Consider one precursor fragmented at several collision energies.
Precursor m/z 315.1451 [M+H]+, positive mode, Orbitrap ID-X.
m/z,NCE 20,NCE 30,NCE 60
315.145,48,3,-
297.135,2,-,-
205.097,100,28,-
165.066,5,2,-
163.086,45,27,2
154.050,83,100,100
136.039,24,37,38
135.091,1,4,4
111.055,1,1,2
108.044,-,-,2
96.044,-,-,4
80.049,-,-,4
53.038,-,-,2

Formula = C16H18N4O3
Smiles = Cc1ccc(OC2CCN(C(=O)c3cccn(C)c3=O)C2)nn1
